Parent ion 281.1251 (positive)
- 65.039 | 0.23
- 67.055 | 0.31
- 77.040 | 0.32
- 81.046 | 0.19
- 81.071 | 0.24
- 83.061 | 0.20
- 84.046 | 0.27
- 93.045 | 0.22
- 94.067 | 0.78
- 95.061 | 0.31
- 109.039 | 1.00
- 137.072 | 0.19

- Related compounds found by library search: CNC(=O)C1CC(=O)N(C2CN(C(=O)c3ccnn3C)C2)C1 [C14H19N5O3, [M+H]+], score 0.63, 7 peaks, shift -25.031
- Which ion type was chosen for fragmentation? [M+H]+
- Candidate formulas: C12H16N4O4 (+2.4 ppm), C12H16F4N2O (-7.3 ppm), C9H20N4O4S (-9.6 ppm); 22 CHNOPSFCl formulas within 10 ppm
- Molecular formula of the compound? C12H16N4O4
- What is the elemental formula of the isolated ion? C12H17N4O4+
- What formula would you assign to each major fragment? 109.039 C5H5N2O+, 95.061 C5H7N2+, 93.045 C5H5N2+, 83.061 C4H7N2+, 67.055 C5H7+
- Which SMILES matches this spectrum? COCc1nn(Cc2nc(C3CCCC3)no2)c(=O)o1
- MS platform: Bruker timsTOF Pro 2
- CE: 60 eV
- Collision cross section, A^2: 164.8
